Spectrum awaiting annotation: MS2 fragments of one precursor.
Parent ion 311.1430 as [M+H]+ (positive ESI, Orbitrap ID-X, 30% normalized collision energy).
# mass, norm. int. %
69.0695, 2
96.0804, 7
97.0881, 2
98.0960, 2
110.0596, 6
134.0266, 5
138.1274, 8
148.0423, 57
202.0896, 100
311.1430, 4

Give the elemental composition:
C15H22N2O3S
SMILES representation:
n1c(C)cccc1OCC1CCCN(S(=O)(=O)C2CC2)C1
